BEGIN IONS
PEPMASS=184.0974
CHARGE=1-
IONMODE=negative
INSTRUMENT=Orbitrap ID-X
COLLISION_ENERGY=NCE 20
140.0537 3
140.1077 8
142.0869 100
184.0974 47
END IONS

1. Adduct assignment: [M-H]-
2. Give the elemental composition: C9H15NO3
3. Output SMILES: CC(=O)NC(C(=O)O)C1CCCC1
